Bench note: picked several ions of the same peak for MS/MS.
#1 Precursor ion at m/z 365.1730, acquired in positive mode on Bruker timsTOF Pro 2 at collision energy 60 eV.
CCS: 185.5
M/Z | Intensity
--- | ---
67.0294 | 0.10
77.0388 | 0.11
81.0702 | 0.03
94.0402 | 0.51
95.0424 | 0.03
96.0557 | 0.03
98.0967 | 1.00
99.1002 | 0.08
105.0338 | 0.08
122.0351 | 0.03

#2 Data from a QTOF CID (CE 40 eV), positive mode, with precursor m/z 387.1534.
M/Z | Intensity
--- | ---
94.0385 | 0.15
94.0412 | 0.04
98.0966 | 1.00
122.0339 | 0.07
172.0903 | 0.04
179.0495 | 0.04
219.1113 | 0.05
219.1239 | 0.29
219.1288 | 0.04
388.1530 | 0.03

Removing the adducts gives 364.1657 from 365.1730 as [M+H]+; 364.1642 from 387.1534 as [M+Na]+.
Formula	C19H20N6O2
Fragments	from the [M+Na]+ precursor, 219.1239 C11H15N4O+; 122.0339 C5H4N3O+; 98.0966 C6H12N+; 94.0412 C4H4N3+
Smiles	c1cnc(C(=O)N2CCCCCC2c2noc(-c3ccccc3)n2)c(N)n1
